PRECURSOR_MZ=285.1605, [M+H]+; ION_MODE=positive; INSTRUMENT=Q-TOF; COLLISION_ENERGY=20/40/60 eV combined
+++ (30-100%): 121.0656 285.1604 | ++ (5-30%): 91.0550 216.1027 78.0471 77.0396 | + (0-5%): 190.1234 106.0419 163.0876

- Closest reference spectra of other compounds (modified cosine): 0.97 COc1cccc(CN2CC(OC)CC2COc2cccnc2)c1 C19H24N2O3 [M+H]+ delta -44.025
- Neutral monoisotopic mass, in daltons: 284.1525
- Give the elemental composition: C17H20N2O2
- Identify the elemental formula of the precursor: C17H21N2O2+
- Fragment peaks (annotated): 121.0656 C8H9O+; 91.0550 C7H7+; 78.0471 C6H6+
- Contained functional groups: methoxy; tertiary amine; benzene ring; pyridine; pyrrolidine
- Structure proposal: COc1cccc(CN2CCC(Oc3ccncc3)C2)c1
